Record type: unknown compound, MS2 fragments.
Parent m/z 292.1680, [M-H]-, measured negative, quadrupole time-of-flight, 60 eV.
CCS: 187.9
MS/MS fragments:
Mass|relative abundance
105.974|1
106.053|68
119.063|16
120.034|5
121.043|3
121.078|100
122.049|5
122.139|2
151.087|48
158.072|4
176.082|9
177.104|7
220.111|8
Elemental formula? C15H23N3O3. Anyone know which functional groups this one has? amide, alcohol, pyrazole. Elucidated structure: CC=CCC(CO)NC(=O)c1c[nH]nc1C1CCOCC1.
